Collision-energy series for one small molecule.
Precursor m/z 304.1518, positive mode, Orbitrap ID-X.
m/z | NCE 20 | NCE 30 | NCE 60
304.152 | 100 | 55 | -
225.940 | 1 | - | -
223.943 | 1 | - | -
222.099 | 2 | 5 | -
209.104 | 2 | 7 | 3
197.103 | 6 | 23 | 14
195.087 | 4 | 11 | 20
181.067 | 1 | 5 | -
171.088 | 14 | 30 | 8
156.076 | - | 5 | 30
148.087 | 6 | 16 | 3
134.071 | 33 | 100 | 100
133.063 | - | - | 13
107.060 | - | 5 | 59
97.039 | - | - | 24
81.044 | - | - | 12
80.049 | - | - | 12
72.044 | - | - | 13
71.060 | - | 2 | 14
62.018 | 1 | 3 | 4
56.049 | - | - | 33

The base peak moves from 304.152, C13H18N7O2+, at the lowest energy to 134.071, C7H8N3+, at the highest.
What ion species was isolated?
[M+H]+
Best-fit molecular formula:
C13H17N7O2
Molecular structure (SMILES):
n1c(OC)nc(OC)nc1N(C)C1CN(c2cnccn2)C1
